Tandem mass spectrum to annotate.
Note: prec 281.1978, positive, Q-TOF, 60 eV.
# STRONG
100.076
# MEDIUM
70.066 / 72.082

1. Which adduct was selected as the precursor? [M+H]+
2. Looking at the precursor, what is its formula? C14H25N4O2+
3. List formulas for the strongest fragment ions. 100.076 C5H10NO+, 72.082 C4H10N+, 70.066 C4H8N+
4. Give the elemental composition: C14H24N4O2
5. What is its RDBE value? 5
6. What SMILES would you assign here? COCCC1COCCN1Cc1nnc(C2CC2)n1C
